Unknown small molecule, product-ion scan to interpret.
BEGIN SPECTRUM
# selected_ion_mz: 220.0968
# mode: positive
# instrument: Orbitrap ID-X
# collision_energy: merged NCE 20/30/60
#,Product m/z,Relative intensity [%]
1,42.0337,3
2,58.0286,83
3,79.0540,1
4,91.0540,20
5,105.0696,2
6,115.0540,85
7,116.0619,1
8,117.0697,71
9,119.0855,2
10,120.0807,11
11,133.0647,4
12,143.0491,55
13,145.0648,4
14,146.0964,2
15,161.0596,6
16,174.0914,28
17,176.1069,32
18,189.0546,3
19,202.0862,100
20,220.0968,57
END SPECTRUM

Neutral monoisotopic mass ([M+H]+): 220.0968 - 1.0073 = 219.0895 Da
Formula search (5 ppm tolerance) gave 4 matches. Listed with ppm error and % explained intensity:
C12H13NO3 -0.1 ppm, 100%
C7H14ClN5O +3.8 ppm, 17%
C6H14N5O2P +4.6 ppm, 47%
m/z 174.0914 unexplained by C6H14N5O2P; explained by C12H13NO3 as C11H12NO+.
In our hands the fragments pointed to C12H13NO3: -0.1 ppm, RDBE 7.
Fragment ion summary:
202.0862 C12H12NO2+, loss of water (H2O)
176.1069 C11H14NO+, loss of carbon dioxide (CO2)
174.0914 C11H12NO+, loss of formic acid (or H2O + CO) (CH2O2)
143.0491 C10H7O+, loss of C2H7NO2
117.0697 C9H9+, loss of C3H5NO3
115.0540 C9H7+, loss of C3H7NO3
58.0286 C2H4NO+, loss of C10H10O2
The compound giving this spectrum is 1-methyl-5-oxo-2-phenylpyrrolidine-3-carboxylic acid, C12H13NO3, SMILES CN1C(=O)CC(C(=O)O)C1c1ccccc1.
